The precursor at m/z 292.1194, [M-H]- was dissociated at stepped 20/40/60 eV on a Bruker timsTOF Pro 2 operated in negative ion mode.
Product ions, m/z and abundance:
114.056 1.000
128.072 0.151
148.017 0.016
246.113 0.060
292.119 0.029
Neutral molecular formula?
C15H19NO5
Major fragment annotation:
246.113 C14H16NO3-; 128.072 C6H10NO2-; 114.056 C5H8NO2-
How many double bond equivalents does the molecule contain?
7
What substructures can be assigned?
carboxylic acid; amide; methoxy; benzene ring; pyrrolidine
Report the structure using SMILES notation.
COc1cccc(OC)c1CC(=O)N1CCCC1C(=O)O
